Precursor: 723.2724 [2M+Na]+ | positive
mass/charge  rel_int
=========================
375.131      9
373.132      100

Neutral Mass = 350.1413
Formula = C16H22N4O3S
Precursor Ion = C32H44N8NaO6S2+
Instrument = Bruker timsTOF Pro 2
Collision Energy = 40 eV
Ccs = 273.2
